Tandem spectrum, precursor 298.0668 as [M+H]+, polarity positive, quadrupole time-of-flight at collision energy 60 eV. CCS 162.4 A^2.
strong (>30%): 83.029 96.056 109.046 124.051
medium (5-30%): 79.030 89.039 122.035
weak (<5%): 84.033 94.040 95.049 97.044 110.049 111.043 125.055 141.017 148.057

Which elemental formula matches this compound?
C12H12FN3O3S
What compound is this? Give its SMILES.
Cc1cc(F)ccc1S(=O)(=O)Nc1ccc(OC)nn1
